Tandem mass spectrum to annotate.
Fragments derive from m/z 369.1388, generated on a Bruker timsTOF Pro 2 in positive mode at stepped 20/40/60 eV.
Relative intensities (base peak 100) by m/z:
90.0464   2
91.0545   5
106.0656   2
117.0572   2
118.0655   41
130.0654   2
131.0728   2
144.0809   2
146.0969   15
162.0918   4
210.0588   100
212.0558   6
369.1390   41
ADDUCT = [M+H]+
FORMULA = C19H20N4O2S
SMILES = Cc1ccc2ncnc(NCc3ccc(N4CCCS4(=O)=O)cc3)c2c1
